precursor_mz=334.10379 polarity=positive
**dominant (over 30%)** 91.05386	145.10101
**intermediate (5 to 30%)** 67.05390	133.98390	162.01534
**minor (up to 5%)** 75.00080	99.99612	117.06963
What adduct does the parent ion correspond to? [M+H]+. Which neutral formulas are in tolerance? C16H19N3OS2 (-1.3 ppm), C13H17F2N3O3S (+1.9 ppm), C9H16FN9S2 (+3.3 ppm), C10H16ClF4N5O (-4.3 ppm); 35 CHNOPSFCl formulas within 5 ppm. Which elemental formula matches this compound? C16H19N3OS2. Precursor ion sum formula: C16H20N3OS2+. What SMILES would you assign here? CCSc1nnc(NC(=O)C2(c3ccccc3)CCCC2)s1. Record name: N-[5-(ethylsulfanyl)-1,3,4-thiadiazol-2-yl]-1-phenylcyclopentanecarboxamide. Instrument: Orbitrap ID-X. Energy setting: 60% (normalized).
